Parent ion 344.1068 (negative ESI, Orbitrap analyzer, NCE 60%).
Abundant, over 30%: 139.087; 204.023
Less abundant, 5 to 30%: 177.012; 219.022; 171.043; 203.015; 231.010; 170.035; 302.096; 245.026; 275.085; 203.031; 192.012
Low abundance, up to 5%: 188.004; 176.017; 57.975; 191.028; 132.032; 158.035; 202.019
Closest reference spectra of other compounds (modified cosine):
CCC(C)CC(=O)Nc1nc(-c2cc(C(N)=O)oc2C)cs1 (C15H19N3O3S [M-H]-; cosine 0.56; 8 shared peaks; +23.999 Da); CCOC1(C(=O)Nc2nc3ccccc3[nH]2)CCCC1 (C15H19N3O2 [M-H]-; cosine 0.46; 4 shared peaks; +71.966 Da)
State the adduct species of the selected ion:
[M-H]-
Which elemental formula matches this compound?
C17H19N3O3S
For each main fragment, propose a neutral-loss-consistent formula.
302.096 C15H16N3O2S-, 275.085 C14H15N2O2S-, 219.022 C10H7N2O2S-, 204.023 C9H6N3OS-, 188.004 C9H4N2OS-
Total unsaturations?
10
What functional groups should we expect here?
amide, lactam, benzene ring, thiazole
Please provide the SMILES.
CCC(CC)C(=O)Nc1nc(-c2ccc3c(c2)NC(=O)CO3)cs1
